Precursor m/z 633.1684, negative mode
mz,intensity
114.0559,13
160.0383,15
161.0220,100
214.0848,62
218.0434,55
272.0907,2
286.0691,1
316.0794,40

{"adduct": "[2M-H]-", "neutral_mass": "317.0875", "formula": "C14H14F3NO4", "name": "1-{2-[3-(trifluoromethyl)phenoxy]acetyl}pyrrolidine-3-carboxylic acid", "smiles": "O=C(O)C1CCN(C(=O)COc2cccc(C(F)(F)F)c2)C1", "instrument": "Bruker timsTOF Pro 2", "collision_energy": "60 eV", "ccs": "234.2"}
